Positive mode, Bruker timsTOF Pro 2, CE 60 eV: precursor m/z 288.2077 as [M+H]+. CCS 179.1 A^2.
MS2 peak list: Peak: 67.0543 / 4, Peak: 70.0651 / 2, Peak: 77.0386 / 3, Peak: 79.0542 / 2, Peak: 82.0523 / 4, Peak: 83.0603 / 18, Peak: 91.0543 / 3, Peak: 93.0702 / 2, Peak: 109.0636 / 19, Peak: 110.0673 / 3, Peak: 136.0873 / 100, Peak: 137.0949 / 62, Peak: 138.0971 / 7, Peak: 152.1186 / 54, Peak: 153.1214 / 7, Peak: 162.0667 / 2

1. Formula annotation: C17H25N3O
2. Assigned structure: Cc1cc(NC(=O)CC(C2CC2)C2CC2)nc(C(C)C)n1
3. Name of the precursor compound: 3,3-dicyclopropyl-N-[6-methyl-2-(propan-2-yl)pyrimidin-4-yl]propanamide
